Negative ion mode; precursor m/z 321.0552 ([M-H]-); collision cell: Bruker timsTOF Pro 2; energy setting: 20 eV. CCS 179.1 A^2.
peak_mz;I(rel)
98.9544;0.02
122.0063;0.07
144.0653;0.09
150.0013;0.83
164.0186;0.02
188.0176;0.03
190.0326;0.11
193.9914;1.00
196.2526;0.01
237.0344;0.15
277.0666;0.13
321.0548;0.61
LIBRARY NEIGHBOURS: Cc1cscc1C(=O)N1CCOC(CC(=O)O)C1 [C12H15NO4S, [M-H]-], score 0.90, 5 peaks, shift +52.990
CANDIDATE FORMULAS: C14H14N2O5S (+0.4 ppm), C16H15ClO5 (+5.2 ppm), C10H14N2O10 (-7.4 ppm), C10H20ClFO6S (-8.8 ppm); 97 CHNOPSFCl formulas within 10 ppm
FORMULA: C14H14N2O5S
FRAGMENTS: 277.0666 C13H13N2O3S-; 237.0344 C10H9N2O3S-; 150.0013 C7H4NOS-; 144.0653 C6H10NO3-; 122.0063 C6H4NS-
NEUTRAL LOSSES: CO2 (carbon dioxide) to 277.0666
SMILES: O=C(O)CC1CN(C(=O)c2ncoc2-c2cccs2)CCO1
